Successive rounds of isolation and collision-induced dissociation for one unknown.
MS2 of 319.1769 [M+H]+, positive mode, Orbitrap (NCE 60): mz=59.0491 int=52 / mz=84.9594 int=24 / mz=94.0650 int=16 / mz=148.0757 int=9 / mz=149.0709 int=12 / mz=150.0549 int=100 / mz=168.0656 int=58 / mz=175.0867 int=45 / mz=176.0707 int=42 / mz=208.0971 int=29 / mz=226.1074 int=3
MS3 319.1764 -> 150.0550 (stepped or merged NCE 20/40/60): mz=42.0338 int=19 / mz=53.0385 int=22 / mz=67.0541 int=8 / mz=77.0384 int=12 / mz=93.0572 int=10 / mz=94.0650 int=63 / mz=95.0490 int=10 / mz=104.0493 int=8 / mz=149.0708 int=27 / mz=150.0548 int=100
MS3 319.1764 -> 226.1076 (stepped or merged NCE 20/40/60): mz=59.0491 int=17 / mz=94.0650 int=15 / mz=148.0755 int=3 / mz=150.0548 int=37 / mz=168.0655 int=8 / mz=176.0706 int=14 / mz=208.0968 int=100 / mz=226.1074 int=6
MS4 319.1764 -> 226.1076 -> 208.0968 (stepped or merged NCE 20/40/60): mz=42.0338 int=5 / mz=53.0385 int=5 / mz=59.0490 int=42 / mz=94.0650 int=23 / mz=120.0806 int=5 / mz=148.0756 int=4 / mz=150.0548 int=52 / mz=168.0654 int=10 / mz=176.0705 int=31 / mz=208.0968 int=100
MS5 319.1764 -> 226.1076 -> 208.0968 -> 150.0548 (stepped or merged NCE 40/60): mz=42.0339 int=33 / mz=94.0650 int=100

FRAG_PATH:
C16H23N4O3+ -(C8H15N3O)-> C8H8NO2+
FORMULA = C16H22N4O3
SMILES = COCCn1c(C)cc(C)c(C(=O)NCCn2cccn2)c1=O
